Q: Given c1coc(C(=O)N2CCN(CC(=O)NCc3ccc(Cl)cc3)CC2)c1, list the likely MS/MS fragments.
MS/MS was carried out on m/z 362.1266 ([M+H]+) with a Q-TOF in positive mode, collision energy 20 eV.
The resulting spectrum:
99.0920 29 C5H11N2+
125.0155 4 C7H6Cl+
138.0554 8 C7H8NO2+
193.0978 100 C10H13N2O2+
236.1035 2 C11H14N3O3+
362.1272 82 C18H21ClN3O3+
